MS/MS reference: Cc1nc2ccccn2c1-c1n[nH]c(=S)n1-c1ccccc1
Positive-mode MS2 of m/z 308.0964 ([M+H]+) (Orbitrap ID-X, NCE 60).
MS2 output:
strong (>30%): 158.0711
medium (5-30%): 96.0442 119.0602 121.0105 131.0603 132.0680 133.0759 144.0681 145.0759 156.0553 170.0712 177.0480 246.1024 249.1132 308.0962
weak (<5%): 78.0338 93.0572 143.0603 157.0633 183.0665
